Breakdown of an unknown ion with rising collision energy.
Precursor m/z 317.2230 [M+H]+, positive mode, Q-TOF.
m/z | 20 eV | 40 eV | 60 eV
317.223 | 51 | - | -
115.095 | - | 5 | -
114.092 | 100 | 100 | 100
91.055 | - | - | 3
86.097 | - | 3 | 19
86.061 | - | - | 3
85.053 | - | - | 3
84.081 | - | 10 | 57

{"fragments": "114.092 C6H12NO+; 86.097 C5H12N+; 84.081 C5H10N+", "formula": "C19H28N2O2", "smiles": "CCN1CCOCC1C(=O)NCC1(Cc2ccccc2)CCC1"}
